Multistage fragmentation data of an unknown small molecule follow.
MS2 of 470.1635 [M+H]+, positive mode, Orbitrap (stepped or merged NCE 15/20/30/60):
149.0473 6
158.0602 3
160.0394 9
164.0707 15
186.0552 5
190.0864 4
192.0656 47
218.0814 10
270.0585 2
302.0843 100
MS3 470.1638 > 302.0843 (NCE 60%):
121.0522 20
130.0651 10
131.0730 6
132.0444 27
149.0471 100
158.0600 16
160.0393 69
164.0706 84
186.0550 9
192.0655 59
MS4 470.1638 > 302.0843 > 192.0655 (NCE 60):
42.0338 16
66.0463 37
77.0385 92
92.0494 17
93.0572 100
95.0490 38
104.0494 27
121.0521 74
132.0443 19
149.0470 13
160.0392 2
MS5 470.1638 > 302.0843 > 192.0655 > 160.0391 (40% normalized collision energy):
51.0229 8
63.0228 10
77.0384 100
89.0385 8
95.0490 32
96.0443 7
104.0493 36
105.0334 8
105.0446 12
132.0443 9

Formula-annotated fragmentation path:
C25H28NO6S+ -(C9H12O3)-> C16H16NO3S+ -(C6H6S)-> C10H10NO3+ -(CH4O)-> C9H6NO2+
Formula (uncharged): C25H27NO6S. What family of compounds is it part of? Organoheterocyclic compounds > Quinolines and derivatives > Phenylquinolines. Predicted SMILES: COC(=O)C1=C(C)NC2=C(C(=O)CC(c3cccs3)C2)C1c1ccc(OC)c(OC)c1OC.
